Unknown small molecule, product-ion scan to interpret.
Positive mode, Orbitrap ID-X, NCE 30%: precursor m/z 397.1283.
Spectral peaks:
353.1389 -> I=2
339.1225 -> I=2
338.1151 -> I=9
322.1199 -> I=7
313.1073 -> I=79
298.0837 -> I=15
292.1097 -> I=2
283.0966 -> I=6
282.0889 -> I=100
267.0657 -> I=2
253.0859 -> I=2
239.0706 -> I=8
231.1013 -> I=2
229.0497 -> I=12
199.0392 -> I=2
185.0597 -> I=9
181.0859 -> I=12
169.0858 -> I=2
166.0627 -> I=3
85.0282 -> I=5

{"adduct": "[M+H-H2O]+", "formula": "C22H22O8", "np_class": "Shikimates and Phenylpropanoids; Lignans", "smiles": "COc1cc(C2c3cc4c(cc3C(O)C3COC(=O)C23)OCO4)cc(OC)c1OC"}
